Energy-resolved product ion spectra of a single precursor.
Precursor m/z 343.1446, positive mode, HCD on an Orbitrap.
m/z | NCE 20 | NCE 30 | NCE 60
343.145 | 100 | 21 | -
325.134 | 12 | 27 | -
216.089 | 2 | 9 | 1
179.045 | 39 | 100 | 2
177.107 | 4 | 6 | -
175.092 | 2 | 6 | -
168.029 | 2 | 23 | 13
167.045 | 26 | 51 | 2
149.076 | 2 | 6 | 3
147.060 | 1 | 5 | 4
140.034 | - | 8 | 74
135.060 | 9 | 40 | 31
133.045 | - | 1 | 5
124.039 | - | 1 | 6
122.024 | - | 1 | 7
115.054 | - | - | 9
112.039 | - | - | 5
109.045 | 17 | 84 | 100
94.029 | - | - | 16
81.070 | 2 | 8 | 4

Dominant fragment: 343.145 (C19H20FN2O3+) at low energy, 109.045 (C7H6F+) at high energy.
Fragmented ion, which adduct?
[M+H]+
Annotated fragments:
325.134 C19H18FN2O2+, 179.045 C8H7N2O3+, 167.045 C7H7N2O3+, 135.060 C9H8F+, 109.045 C7H6F+, 94.029 C5H4NO+
Deduce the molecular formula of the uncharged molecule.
C19H19FN2O3
Structure, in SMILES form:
n1c(C(=O)O)cccc1C(=O)N1CCCCC1Cc1ccc(F)cc1
